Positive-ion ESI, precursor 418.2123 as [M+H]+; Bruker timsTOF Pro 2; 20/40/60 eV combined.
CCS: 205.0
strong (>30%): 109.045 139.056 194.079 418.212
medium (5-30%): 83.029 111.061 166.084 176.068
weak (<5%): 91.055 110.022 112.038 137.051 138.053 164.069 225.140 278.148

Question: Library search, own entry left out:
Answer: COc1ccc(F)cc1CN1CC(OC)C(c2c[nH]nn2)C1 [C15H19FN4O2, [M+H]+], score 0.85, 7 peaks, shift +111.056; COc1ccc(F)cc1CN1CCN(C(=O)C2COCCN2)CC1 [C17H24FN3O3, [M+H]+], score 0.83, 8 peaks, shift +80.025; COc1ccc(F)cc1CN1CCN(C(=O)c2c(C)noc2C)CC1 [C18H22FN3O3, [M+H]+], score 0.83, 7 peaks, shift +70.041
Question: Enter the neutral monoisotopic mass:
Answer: 417.2039
Question: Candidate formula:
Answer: C20H27F4N3O2
Question: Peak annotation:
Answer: 194.079 C8H11F3NO+, 139.056 C8H8FO+, 109.045 C7H6F+
Question: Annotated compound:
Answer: 1-[(5-fluoro-2-methoxyphenyl)methyl]-4-[1-(2,2,2-trifluoroethyl)piperidine-4-carbonyl]piperazine
Question: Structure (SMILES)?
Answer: COc1ccc(F)cc1CN1CCN(C(=O)C2CCN(CC(F)(F)F)CC2)CC1
